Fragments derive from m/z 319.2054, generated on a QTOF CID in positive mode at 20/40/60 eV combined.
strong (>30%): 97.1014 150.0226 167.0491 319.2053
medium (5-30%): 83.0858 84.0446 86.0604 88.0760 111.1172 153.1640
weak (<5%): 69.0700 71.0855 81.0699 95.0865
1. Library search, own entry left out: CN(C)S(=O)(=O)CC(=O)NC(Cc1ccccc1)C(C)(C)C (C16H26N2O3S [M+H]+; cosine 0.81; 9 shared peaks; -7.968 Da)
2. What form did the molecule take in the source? [M+H]+
3. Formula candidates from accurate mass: C23H26O (-0.8 ppm), C15H30N2O3S (+1.3 ppm), C17H31ClO3 (+6.1 ppm), C15H27FN2O4 (+8.3 ppm); 15 CHNOPSFCl formulas within 10 ppm
4. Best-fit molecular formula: C15H30N2O3S
5. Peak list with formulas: 153.1640 C11H21+; 150.0226 C4H8NO3S+; 111.1172 C8H15+; 97.1014 C7H13+; 88.0760 C4H10NO+; 86.0604 C4H8NO+; 84.0446 C4H6NO+; 83.0858 C6H11+
6. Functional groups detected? sulfonamide, morpholine
7. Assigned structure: O=S(=O)(NC1CCC(C(C)(C)CC)CC1)N1CCOCC1
